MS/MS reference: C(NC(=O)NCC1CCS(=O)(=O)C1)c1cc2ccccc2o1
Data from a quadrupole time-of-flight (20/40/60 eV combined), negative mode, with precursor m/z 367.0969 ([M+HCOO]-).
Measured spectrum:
high (> 30 %): m/z 146.061 [C9H8NO-], 321.092 [C15H17N2O4S-]
mid (5–30 %): m/z 119.050 [C8H7O-], 215.049
low (≤ 5 %): m/z 148.042
CCS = 189.6
